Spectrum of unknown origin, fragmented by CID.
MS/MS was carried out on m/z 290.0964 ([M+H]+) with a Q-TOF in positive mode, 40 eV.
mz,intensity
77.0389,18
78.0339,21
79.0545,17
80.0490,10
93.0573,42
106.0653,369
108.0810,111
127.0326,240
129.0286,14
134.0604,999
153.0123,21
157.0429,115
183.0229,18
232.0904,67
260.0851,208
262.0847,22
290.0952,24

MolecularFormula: C14H15N3O2S. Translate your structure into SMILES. CCc1cnccc1C(=O)Nc1nc2c(s1)COCC2.
